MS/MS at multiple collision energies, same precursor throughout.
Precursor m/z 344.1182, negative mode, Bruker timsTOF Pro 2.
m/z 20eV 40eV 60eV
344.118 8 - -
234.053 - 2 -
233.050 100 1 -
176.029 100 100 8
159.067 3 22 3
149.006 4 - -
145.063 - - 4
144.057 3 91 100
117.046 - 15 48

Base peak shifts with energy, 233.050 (C10H9N4OS-) first, then 144.057 (C8H6N3-) at the top of the ramp.
What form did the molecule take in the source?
[M-H]-
For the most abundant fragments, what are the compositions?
233.050 C10H9N4OS-, 176.029 C8H6N3S-, 144.057 C8H6N3-, 117.046 C7H5N2-
Molecular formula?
C16H19N5O2S
Elucidated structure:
O=C(CSc1nncn1-c1ccccc1)NC(=O)NC1CCCC1
